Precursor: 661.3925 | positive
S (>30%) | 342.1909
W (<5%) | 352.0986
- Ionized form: [2M+Na]+
- Which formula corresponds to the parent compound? C16H25N5O2
- Which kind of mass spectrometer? Bruker timsTOF Pro 2
- Collision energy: stepped 20/40/60 eV
- Collision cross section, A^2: 258.8
